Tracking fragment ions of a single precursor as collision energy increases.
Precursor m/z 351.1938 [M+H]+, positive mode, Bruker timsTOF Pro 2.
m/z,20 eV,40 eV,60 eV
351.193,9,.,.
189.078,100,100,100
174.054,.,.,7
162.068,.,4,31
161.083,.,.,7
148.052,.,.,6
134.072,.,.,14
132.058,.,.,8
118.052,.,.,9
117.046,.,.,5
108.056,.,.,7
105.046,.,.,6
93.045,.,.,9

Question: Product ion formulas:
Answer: 189.078 C9H9N4O+; 162.068 C8H8N3O+; 134.072 C7H8N3+
Question: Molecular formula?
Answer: C19H22N6O
Question: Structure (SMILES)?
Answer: Cc1nn(C)c(-n2cccn2)c1C(=O)N1CCC(Nc2ccccc2)C1
Question: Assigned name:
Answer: 1-{2',5'-dimethyl-2'H-[1,3'-bipyrazole]-4'-carbonyl}-N-phenylpyrrolidin-3-amine
